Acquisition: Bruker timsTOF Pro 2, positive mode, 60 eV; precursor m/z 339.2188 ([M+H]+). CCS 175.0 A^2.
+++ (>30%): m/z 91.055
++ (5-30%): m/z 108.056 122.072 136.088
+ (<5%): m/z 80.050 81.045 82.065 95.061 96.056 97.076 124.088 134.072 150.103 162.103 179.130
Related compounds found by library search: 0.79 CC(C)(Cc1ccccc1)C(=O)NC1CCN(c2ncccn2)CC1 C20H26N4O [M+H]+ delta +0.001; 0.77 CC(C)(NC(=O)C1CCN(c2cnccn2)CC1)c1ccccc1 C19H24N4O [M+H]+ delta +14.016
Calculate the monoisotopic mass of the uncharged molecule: 338.2107
Formula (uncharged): C20H26N4O
Write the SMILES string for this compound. CCCC(C(=O)N1CCCN(c2cccnn2)CC1)c1ccccc1
